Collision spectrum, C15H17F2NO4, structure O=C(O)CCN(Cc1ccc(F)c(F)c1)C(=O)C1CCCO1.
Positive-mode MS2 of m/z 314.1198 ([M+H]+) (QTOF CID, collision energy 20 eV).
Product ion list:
strong (>30%): 127.0359 [C7H5F2+]
medium (5-30%): 71.0491 [C4H7O+] 168.0662 170.0816 [C8H12NO3+] 216.0836 [C10H12F2NO2+] 314.1206 [C15H18F2NO4+]
weak (<5%): 128.0711 [C6H10NO2+] 296.1107 [C15H16F2NO3+]
